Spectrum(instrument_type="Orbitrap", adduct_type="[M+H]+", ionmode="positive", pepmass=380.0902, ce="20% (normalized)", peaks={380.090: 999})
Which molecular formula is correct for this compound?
C19H14ClN5O2
